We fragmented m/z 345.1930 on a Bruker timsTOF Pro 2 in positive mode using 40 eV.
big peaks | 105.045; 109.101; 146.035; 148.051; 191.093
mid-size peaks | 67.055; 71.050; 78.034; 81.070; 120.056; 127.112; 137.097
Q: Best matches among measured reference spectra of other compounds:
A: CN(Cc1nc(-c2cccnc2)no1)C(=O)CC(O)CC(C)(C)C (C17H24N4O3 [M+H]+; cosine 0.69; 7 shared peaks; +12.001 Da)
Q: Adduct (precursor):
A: [M+H]+
Q: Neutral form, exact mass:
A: 344.1848
Q: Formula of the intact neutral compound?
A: C18H24N4O3
Q: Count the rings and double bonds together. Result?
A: 9
Q: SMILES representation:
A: CC(C)C1OCCCC1C(=O)N(C)Cc1nc(-c2cccnc2)no1
